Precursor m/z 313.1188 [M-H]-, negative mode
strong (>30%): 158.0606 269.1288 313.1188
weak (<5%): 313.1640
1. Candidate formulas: C17H18N2O4 (-1.8 ppm), C12H18F4N2O3 (+2.3 ppm), C9H20ClFN6O3 (-2.8 ppm), C7H20Cl2N10 (+3.6 ppm), C8H17F3N8S (+3.8 ppm); 24 CHNOPSFCl formulas within 5 ppm
2. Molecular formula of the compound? C17H18N2O4
3. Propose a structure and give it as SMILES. Cn1c(C(=O)N2CCCC(C(=O)O)C2)cc(=O)c2ccccc21
4. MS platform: Orbitrap ID-X
5. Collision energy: 20% (normalized)
